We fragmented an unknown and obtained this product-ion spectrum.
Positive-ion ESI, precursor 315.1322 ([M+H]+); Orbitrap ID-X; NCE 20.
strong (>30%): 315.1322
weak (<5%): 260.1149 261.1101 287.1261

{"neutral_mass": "314.1240", "precursor_ion": "C13H15N8O2+", "formula": "C13H14N8O2", "rdbe": "11", "class": "Amines", "groups": "morpholine; pyrazole; pyrimidine", "smiles": "O=c1c(-n2ccnn2)c[nH]n1-c1cc(N2CCOCC2)ncn1", "name": "Molidustat"}
